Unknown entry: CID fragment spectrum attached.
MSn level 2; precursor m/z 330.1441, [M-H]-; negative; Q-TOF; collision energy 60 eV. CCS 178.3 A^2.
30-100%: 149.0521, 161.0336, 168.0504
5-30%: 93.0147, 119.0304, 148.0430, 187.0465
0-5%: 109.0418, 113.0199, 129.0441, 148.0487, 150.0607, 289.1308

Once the [M-H]- adduct is accounted for, M = 330.1441 + 1.0073 = 331.1514 Da.
Elemental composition C15H20F3N3O2 (+1.9 ppm, RDBE 6), picked from 44 formulas within 10 ppm.
So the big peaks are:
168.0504 C8H6F2N2-, loss of C7H13FNO2
161.0336 C6H4F3N2-, loss of C9H15NO2
149.0521 C8H6FN2-, loss of C7H13F2NO2
Pretty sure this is O=C(C1CCc2[nH]nc(C(F)(F)F)c2C1)N1CCCC(O)CC1 - formula checks out as C15H20F3N3O2.
